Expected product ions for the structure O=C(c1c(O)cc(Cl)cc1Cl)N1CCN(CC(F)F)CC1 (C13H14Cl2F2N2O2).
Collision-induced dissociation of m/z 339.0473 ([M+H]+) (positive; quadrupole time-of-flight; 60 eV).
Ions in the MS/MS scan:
72.9839 (12), 82.9450 (6), 88.0559 (31, C4H7FN+), 96.9845 (20, C5H2Cl+), 106.9434 (2), 108.0622 (62, C4H8F2N+), 120.0615 (5, C5H8F2N+), 124.9792 (4, C6H2ClO+), 132.9615 (100), 149.0882 (6, C6H11F2N2+), 151.1049 (25, C6H13F2N2+), 188.9516 (93, C7H3Cl2O2+)
Collision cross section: 174.1
